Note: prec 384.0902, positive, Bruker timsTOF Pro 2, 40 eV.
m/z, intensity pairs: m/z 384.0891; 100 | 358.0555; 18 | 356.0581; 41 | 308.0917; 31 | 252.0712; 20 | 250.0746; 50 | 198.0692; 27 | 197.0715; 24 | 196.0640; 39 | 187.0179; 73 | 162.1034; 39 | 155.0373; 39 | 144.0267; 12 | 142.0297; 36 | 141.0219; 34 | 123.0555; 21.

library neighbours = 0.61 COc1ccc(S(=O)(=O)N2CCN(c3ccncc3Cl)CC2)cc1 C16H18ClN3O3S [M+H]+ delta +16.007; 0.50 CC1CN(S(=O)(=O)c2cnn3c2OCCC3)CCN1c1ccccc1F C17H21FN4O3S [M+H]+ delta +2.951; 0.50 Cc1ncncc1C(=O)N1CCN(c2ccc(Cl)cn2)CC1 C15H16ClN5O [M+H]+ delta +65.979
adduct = [M+H]+
formula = C15H18ClN5O3S
precursor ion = C15H19ClN5O3S+
fragments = 356.0581 C13H15ClN5O3S+, 198.0692 C8H12N3OS+, 196.0640 C9H11ClN3+, 162.1034 C9H12N3+, 155.0373 C7H8ClN2+, 141.0219 C6H6ClN2+, 123.0555 C6H7N2O+
smiles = O=S(=O)(c1cnn2c1OCCC2)N1CCN(c2ccncc2Cl)CC1
